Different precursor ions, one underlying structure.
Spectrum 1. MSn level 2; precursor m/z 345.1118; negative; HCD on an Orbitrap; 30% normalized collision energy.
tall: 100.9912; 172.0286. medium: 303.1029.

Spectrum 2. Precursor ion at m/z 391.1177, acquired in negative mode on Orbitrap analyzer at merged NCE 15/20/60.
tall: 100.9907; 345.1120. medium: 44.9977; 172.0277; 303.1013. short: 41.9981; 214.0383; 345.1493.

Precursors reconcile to 346.1191 from 345.1118 as [M-H]-, 346.1195 from 391.1177 as [M+HCOO]-.
Molecular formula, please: C17H19ClN4O2
What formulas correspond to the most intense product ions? from the [M-H]- precursor, 303.1029 C15H16ClN4O-; 172.0286 C6H7ClN3O-; 100.9912 C3H2ClN2-
Annotation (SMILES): CC(=O)N1CCC(NC(=O)CCn2cc(Cl)cn2)c2ccccc21
